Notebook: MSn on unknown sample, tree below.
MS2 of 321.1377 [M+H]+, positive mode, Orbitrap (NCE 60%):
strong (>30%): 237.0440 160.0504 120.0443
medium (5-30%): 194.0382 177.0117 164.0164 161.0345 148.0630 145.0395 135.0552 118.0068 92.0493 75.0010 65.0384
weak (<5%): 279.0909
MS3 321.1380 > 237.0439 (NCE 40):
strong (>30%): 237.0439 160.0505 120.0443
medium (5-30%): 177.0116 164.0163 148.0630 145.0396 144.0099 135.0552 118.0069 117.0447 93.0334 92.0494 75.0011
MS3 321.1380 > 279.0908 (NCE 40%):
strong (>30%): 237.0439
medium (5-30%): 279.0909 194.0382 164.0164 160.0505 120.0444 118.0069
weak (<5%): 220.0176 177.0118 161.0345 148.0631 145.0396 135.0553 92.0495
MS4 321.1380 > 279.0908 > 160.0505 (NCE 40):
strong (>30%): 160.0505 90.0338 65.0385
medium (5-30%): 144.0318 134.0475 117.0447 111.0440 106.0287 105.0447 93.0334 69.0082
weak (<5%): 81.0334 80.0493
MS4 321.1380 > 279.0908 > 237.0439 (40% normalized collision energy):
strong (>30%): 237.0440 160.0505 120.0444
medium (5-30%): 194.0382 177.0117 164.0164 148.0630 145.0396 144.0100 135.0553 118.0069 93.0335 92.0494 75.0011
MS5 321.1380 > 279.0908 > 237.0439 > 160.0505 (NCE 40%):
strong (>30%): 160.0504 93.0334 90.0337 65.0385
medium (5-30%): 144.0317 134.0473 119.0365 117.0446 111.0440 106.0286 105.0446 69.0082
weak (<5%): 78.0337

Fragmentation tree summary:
C15H21N4O2S+ -(C6H12)-> C9H9N4O2S+
C15H21N4O2S+ -(C3H6)-> C12H15N4O2S+ -(C3H6)-> C9H9N4O2S+
1. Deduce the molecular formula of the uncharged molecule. C15H20N4O2S
2. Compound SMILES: CCCSc1n[nH]c(=O)nc1Nc1ccccc1OC(C)C
